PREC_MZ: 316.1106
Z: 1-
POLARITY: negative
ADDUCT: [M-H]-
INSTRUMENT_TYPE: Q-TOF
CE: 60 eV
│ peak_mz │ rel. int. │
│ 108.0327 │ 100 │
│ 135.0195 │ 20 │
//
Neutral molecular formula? C16H16FN3O3. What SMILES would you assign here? CC(=O)NC(C)C(=O)Nc1ccc(Oc2ccc(F)cc2)cn1.
